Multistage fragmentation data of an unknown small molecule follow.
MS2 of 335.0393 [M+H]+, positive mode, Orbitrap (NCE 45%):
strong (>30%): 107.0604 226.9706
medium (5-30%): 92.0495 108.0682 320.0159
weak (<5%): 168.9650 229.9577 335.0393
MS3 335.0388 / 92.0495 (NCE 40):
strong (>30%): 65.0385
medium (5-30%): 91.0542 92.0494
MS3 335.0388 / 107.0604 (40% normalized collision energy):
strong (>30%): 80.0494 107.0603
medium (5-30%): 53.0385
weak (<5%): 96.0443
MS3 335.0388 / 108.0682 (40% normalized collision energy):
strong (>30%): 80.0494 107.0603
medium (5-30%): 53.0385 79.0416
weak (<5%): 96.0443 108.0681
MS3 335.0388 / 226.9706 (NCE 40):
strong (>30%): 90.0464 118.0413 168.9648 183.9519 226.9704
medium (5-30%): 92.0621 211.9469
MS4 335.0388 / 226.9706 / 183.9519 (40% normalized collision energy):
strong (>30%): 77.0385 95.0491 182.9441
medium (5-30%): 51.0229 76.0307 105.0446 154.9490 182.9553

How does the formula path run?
C15H16BrN2O2+, minus C9H10BrNO2 gives C6H6N+
C15H16BrN2O2+, minus C9H9BrO2 gives C6H7N2+
C15H16BrN2O2+, minus C9H8BrO2 gives C6H8N2+
C15H16BrN2O2+, minus C6H8N2 gives C9H8BrO2+, minus C2H3O gives C7H5BrO+
1. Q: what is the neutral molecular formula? C15H15BrN2O2
2. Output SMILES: COc1c(C)cc(Br)cc1C(=O)NCc1cccnc1
